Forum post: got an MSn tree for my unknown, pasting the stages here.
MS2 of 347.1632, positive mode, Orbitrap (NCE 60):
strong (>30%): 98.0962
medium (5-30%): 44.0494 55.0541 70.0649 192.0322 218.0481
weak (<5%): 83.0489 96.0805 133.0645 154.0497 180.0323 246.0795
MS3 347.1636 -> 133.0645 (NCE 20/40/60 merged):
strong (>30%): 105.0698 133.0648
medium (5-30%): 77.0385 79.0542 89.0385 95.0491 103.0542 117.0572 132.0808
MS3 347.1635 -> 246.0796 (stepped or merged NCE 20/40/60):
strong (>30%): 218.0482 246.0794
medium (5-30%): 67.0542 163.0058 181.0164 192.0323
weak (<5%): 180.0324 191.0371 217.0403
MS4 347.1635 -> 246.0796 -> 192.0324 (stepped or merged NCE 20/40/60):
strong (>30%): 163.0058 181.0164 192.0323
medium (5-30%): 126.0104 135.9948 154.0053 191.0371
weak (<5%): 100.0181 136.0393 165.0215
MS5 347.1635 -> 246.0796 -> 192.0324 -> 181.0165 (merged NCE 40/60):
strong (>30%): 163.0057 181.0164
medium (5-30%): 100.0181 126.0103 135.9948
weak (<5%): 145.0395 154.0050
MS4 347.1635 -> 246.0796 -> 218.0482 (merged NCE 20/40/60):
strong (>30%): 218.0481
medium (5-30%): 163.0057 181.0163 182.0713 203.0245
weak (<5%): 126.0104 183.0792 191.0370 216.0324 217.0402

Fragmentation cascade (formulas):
C18H24ClN4O+ -(C5H11NO)-> C13H13ClN3+ -(C4H6)-> C9H7ClN3+
C18H24ClN4O+ -(C5H11NO)-> C13H13ClN3+ -(C2H4)-> C11H9ClN3+
Which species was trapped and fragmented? [M+H]+. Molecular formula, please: C18H23ClN4O. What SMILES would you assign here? Clc1cnc2nc(NC3CCN(CC4CCOC4)CC3)ccc2c1. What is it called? 6-chloro-N-{1-[(oxolan-3-yl)methyl]piperidin-4-yl}-1,8-naphthyridin-2-amine.
